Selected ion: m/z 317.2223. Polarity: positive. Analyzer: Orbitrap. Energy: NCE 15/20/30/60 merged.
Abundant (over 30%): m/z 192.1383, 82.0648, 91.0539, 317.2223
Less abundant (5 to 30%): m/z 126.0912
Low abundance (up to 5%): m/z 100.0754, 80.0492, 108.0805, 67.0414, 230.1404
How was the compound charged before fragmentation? [M+H]+
Elemental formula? C19H28N2O2
Proposed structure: O=C(CCC1CCNC1)N1CCC(COCc2ccccc2)C1
